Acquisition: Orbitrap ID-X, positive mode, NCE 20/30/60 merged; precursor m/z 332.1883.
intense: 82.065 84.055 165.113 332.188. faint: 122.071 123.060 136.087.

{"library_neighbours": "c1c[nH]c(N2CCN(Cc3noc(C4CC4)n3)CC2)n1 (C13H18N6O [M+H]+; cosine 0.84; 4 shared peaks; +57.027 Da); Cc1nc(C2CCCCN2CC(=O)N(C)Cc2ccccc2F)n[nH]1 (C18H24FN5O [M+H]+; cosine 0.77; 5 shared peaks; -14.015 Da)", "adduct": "[M+H]+", "neutral_mass": "331.1808", "candidate_formulas": "C17H22FN5O (+0.6 ppm), C13H27F2NO6 (+1.1 ppm), C16H29NO4S (-2.1 ppm); 13 CHNOPSFCl formulas within 5 ppm", "formula": "C17H22FN5O", "fragments": "165.113 C8H13N4+, 84.055 C3H6N3+, 82.065 C5H8N+", "smiles": "Cc1nc(C2CCN(CC(=O)NCc3ccc(C)c(F)c3)C2)n[nH]1"}
